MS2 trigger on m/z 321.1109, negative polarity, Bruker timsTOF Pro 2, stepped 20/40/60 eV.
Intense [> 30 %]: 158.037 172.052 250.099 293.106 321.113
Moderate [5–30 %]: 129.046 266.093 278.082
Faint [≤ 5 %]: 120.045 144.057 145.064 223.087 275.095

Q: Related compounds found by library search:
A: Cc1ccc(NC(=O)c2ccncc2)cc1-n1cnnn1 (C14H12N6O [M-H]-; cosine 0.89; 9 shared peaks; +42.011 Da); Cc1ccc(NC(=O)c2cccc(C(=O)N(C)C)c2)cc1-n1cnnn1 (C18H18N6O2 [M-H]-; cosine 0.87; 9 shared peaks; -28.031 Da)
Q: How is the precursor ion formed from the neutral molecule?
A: [M-H]-
Q: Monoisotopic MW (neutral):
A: 322.1178
Q: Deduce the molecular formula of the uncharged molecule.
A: C16H14N6O2
Q: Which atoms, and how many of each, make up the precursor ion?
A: C16H13N6O2-
Q: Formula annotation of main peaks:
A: 223.087 C14H11N2O-; 144.057 C8H6N3-; 120.045 C7H6NO-
Q: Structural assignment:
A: Cc1ccc(NC(=O)c2cccc(C(N)=O)c2)cc1-n1cnnn1
Q: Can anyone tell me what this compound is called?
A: N1-[4-methyl-3-(1H-1,2,3,4-tetrazol-1-yl)phenyl]benzene-1,3-dicarboxamide
